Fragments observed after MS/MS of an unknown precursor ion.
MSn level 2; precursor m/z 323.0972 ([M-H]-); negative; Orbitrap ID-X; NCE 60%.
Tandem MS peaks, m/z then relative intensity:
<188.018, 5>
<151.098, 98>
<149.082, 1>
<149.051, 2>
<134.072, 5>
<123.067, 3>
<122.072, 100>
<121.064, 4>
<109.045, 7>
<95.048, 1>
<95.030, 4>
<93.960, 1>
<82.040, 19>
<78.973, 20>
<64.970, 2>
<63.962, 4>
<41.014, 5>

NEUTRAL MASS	324.1056
FORMULA	C14H17FN4O2S
RDBE	8
GROUPS	sulfonamide; benzene ring; pyrrolidine; aryl fluoride
NAME	3-{1-[(3-FLUOROPHENYL)METHANESULFONYL]PYRROLIDIN-2-YL}-5-METHYL-4H-1,2,4-TRIAZOLE
SMILES	Cc1nc(C2CCCN2S(=O)(=O)Cc2cccc(F)c2)n[nH]1
